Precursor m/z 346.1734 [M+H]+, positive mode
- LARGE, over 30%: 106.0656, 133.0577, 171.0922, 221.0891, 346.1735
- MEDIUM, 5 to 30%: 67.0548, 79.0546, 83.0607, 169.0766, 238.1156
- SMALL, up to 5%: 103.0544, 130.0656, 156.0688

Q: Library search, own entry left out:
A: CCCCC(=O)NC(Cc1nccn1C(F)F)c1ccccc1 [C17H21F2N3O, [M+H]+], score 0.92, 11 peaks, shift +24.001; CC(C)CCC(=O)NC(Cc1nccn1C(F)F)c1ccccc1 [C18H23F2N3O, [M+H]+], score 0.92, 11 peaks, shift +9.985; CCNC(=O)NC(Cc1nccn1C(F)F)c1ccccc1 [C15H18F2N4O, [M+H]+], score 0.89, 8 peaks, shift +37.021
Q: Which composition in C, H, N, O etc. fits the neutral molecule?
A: C19H21F2N3O
Q: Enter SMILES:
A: C1C=CC(CC(=O)NC(Cc2nccn2C(F)F)c2ccccc2)C1
Q: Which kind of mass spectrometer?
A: Bruker timsTOF Pro 2
Q: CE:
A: 20/40/60 eV combined
Q: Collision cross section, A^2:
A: 182.1
